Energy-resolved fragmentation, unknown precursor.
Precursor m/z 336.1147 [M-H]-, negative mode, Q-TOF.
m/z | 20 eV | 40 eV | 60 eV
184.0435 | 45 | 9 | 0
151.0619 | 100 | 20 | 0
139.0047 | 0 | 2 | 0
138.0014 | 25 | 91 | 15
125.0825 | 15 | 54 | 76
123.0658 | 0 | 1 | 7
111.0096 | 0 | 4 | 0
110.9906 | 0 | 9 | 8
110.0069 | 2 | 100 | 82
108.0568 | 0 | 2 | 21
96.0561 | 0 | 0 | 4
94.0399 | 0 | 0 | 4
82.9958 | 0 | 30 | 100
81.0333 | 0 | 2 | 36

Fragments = 184.0435 C8H10NO2S-; 151.0619 C6H7N4O-; 138.0014 C6H4NOS-; 125.0825 C5H9N4-; 110.0069 C5H4NS-; 108.0568 C5H6N3-
Formula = C14H19N5O3S
Smiles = CCOC(=O)c1sc(NC(=O)NCCCc2nc[nH]n2)cc1C
